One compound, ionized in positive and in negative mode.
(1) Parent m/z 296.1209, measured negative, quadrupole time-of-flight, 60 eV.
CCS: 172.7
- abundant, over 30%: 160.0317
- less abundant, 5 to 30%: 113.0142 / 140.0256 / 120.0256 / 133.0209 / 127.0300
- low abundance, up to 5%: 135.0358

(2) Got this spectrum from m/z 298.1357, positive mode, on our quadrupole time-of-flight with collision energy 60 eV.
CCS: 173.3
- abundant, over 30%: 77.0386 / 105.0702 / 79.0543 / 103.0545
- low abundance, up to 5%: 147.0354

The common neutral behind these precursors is 297.1282 from 296.1209 as [M-H]-; 297.1284 from 298.1357 as [M+H]+.
What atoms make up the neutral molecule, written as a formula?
C17H16FN3O
Interpreted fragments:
from the [M-H]- precursor, 160.0317 C8H3FN3-, 140.0256 C8H2N3-, 127.0300 C8H3N2-
Connectivity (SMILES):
COCc1cccc(CNc2ncnc3ccc(F)cc23)c1
Known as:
6-fluoro-N-{[3-(methoxymethyl)phenyl]methyl}quinazolin-4-amine
